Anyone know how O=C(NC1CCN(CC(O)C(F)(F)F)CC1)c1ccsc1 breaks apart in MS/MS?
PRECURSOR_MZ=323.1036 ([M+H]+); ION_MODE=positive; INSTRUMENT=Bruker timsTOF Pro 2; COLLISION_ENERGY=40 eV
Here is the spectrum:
Peak m/z|height
82.995|3
110.990|100
112.986|4
140.031|4
142.048|17
168.064|20
194.071|9
196.095|82
